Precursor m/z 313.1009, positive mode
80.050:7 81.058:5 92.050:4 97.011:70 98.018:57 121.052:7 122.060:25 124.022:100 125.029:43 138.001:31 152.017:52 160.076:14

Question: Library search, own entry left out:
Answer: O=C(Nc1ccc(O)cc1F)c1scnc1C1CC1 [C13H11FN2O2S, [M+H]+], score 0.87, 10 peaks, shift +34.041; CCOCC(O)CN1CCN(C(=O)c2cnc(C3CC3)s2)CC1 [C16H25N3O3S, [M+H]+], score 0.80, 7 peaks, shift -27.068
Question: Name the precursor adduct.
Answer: [M+H]+
Question: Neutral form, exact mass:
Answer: 312.0932
Question: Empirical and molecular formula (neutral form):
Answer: C17H16N2O2S
Question: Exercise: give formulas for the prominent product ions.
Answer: 152.017 C7H6NOS+; 138.001 C6H4NOS+; 125.029 C6H7NS+; 124.022 C6H6NS+; 122.060 C7H8NO+
Question: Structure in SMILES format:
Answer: C#CCOc1ccc(N(C)C(=O)c2scnc2C2CC2)cc1
Question: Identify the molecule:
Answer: 4-cyclopropyl-N-methyl-N-[4-(prop-2-yn-1-yloxy)phenyl]-1,3-thiazole-5-carboxamide
Question: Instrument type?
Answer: Bruker timsTOF Pro 2
Question: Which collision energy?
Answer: 40 eV
Question: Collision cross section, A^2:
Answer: 175.3
